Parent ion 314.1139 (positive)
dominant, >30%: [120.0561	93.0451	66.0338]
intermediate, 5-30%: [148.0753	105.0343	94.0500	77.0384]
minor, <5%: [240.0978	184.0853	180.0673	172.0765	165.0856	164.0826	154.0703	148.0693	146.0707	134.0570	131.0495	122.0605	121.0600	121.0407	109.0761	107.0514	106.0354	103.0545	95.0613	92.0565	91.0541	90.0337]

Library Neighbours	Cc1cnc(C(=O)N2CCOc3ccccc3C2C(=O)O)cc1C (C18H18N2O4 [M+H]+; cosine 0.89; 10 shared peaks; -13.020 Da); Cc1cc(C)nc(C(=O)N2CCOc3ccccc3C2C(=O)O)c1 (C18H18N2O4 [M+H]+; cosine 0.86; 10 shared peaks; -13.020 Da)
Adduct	[M+H]+
Neutral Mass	313.1063
Candidate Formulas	C16H15N3O4 (+1.2 ppm), C14H20NO5P (-4.1 ppm), C7H14F3N9S (+6.8 ppm), C12H21ClFNO5 (-8.3 ppm); 45 CHNOPSFCl formulas within 10 ppm
Formula	C16H15N3O4
Fragments	164.0826 C8H10N3O+, 148.0753 C9H10NO+, 120.0561 C6H6N3+, 105.0343 C7H5O+, 93.0451 C5H5N2+, 77.0384 C6H5+
Smiles	Cc1cc(C(=O)N2CCOc3ccccc3C2C(=O)O)ncn1
Instrument	Bruker timsTOF Pro 2
Collision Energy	60 eV
Ccs	169.9
